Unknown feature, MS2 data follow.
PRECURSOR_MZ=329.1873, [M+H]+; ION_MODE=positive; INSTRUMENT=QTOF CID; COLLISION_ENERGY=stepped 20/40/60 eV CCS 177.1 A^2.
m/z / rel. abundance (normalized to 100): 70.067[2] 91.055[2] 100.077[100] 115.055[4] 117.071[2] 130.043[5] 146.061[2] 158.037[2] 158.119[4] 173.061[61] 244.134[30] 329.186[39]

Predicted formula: C19H24N2O3. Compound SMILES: CCc1ccc2occ(C(=O)N3CC(CN4CCOCC4)C3)c2c1.
